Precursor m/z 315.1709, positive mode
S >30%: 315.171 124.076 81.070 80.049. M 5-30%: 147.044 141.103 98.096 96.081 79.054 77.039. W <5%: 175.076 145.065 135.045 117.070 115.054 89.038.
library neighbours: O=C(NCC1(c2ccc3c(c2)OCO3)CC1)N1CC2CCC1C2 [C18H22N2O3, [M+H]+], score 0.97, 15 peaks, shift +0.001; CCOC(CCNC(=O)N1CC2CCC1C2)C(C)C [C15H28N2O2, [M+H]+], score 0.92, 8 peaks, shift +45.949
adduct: [M+H-H2O]+
formula: C18H24N2O4
fragments: 124.076 C7H10NO+; 96.081 C6H10N+; 81.070 C6H9+; 79.054 C6H7+; 77.039 C6H5+
diagnostic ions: 77.039 = phenyl
smiles: CCC(=O)Nc1ccc(NC(=O)CC2(C(=O)O)CCCC2)cc1C
instrument: Bruker timsTOF Pro 2
collision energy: 20/40/60 eV combined
ccs: 172.8
